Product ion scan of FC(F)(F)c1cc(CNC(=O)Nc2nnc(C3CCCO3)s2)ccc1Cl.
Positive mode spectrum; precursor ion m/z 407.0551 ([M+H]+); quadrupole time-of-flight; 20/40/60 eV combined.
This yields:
Product m/z, Relative intensity [%], annotation
71.050, 4, C4H7O+
102.013, 15, C2H4N3S+
152.029, 3, 
154.044, 9, 
172.055, 100, 
193.004, 9, 
198.034, 9, 
407.055, 70, C15H15ClF3N4O2S+
Ion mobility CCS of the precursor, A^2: 192.9
